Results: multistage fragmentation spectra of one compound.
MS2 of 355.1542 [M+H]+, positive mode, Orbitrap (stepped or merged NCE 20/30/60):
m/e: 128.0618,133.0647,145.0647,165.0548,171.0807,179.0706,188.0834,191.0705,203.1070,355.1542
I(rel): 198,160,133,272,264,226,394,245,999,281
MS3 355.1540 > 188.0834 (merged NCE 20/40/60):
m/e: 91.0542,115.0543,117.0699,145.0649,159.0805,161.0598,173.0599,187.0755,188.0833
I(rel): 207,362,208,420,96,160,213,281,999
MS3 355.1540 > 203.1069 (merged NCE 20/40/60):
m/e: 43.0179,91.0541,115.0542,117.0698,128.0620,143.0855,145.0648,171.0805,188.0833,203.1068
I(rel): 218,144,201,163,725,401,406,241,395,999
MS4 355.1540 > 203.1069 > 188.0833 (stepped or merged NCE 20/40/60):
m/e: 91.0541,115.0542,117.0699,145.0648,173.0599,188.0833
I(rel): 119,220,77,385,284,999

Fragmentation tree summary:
C21H23O5+ -(C9H11O3)-> C12H12O2+
C21H23O5+ -(C8H8O3)-> C13H15O2+ -(CH3)-> C12H12O2+
1. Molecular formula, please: C21H22O5
2. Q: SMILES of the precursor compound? CC=Cc1cc(OC)c2c(c1)C(C)C(c1cc(OC)c3c(c1)OCO3)O2
3. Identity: 4-methoxy-6-[7-methoxy-3-methyl-5-[(E)-prop-1-enyl]-2,3-dihydro-1-benzofuran-2-yl]-1,3-benzodioxole
